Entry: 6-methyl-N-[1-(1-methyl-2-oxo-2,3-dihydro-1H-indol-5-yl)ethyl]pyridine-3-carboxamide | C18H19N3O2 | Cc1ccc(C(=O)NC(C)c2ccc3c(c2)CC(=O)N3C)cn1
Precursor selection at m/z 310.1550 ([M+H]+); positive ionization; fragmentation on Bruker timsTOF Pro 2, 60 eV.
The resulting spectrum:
94.066 100
92.050 95
137.071 59
118.071 27
146.097 24
174.092 20
117.070 20
78.034 19
131.073 19
130.066 17
91.055 11
115.055 10
110.061 10
120.045 8
CCS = 190.0
